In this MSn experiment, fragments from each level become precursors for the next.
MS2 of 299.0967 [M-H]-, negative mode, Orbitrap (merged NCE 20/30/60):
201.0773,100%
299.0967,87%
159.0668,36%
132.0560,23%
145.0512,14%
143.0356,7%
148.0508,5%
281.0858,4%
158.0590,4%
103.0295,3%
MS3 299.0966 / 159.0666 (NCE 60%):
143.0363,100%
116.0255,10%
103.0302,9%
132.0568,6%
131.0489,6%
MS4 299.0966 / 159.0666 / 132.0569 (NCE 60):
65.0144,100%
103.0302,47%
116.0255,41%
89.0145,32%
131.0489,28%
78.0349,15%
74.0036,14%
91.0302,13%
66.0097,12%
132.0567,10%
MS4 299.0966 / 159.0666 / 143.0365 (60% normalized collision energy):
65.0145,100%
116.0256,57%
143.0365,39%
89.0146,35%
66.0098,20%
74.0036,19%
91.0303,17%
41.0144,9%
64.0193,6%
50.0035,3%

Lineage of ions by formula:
C15H15N4OS-, minus C7H8OS gives C8H7N4-, minus CHN gives C7H6N3-
C15H15N4OS-, minus C7H8OS gives C8H7N4-, minus CH4 gives C7H3N4-
Determine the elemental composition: C15H16N4OS. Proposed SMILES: C(C)(O)(CNc1ncnc2cnccc12)Cc1ccsc1.
